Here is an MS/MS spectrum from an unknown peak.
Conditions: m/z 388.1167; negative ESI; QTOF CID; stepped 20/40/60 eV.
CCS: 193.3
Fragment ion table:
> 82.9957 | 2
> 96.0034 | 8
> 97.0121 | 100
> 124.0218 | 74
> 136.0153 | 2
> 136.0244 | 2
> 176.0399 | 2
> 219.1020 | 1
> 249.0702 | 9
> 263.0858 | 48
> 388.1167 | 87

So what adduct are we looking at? [M-H]-. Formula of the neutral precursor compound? C19H23N3O2S2. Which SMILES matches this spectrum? CCCC(NC(=O)c1scnc1C1CC1)C(=O)N1CCc2sccc2C1. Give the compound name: 4-cyclopropyl-N-(1-oxo-1-{4H,5H,6H,7H-thieno[3,2-c]pyridin-5-yl}pentan-2-yl)-1,3-thiazole-5-carboxamide.
